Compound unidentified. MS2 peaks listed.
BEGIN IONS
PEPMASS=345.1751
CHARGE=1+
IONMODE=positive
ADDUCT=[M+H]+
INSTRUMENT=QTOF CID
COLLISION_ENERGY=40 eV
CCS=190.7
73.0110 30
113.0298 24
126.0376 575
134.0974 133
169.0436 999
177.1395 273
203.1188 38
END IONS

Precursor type [M+H]+; M(neutral) = 345.1751 - 1.0073 = 344.1678 Da.
Accurate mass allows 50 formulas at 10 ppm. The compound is C18H24N4OS (+2.2 ppm, 9 rings plus double bonds).
Reading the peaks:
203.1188 C12H15N2O+, loss of C6H10N2S
177.1395 C11H17N2+, loss of C7H8N2OS
169.0436 C7H9N2OS+, loss of C11H16N2
134.0974 C9H12N+, loss of C9H13N3OS
126.0376 C6H8NS+, loss of C12H17N3O
Product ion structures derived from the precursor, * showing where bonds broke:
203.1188 *C(=O)N1CCN(c2ccccc2C)CC1
177.1395 *N1CCN(c2ccccc2C)CC1
169.0436 *C(=O)NCCc1ncc(C)s1
126.0376 *CCc1ncc(C)s1
Hence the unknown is Cc1cnc(CCNC(=O)N2CCN(c3ccccc3C)CC2)s1, corresponding to C18H24N4OS.
